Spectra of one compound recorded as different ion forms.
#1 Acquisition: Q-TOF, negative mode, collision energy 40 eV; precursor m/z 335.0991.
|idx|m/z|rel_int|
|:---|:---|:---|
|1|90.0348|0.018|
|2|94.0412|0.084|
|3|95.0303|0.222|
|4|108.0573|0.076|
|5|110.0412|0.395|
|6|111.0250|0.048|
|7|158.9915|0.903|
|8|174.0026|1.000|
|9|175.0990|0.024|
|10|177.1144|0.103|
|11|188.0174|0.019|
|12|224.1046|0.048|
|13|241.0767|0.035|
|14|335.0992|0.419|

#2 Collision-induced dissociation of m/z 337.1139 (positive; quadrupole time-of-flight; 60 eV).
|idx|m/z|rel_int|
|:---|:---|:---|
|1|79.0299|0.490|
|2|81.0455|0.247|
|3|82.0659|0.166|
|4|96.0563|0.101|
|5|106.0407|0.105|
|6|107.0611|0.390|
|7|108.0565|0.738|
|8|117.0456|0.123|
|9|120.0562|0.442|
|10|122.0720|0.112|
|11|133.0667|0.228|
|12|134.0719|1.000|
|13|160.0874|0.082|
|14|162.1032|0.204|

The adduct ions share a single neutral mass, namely 336.1064 from 335.0991 as [M-H]-, 336.1066 from 337.1139 as [M+H]+.
formula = C15H17FN4O2S
fragments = from the [M+H]+ precursor, 160.0874 C9H10N3+; 82.0659 C5H8N+
smiles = O=S(=O)(NC1CCCN(c2cnccn2)C1)c1cccc(F)c1
